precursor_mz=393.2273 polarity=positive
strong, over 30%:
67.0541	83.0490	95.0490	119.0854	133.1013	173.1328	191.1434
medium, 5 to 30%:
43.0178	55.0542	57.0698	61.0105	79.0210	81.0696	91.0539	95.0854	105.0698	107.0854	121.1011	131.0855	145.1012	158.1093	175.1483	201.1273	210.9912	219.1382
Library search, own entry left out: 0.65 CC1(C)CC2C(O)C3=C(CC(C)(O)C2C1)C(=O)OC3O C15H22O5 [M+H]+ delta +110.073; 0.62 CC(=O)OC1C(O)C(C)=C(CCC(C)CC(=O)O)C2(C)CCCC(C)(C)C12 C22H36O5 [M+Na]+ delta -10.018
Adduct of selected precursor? [M+H-H2O]+
Monoisotopic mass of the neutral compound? 410.2305
Which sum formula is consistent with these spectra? C22H34O7
NPClassifier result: Terpenoids / Diterpenoids / Labdane diterpenoids
SMILES: C=CC1(C)CC(=O)C2(O)C(C)(O1)C(OC(C)=O)C(O)C1C(C)(C)CCC(O)C12C
Proposed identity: forskolin
Known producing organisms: Plectranthus barbatus
Instrument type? Orbitrap ID-X
Which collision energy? 60% (normalized)
